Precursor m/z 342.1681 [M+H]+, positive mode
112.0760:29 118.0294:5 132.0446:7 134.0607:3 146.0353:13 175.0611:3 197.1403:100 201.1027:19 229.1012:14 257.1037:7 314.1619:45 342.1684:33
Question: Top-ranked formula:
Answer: C16H19N7O2
Question: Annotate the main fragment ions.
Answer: 197.1403 C9H17N4O+, 146.0353 C7H4N3O+, 112.0760 C6H10NO+
Question: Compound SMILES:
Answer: CN(C)c1noc(C2CCN(C(=O)c3cccc4nn[nH]c34)CC2)n1
Question: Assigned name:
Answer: 5-[1-(1H-1,2,3-benzotriazole-7-carbonyl)piperidin-4-yl]-N,N-dimethyl-1,2,4-oxadiazol-3-amine
Question: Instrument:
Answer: Bruker timsTOF Pro 2
Question: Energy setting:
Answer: 20 eV
Question: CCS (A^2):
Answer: 171.2
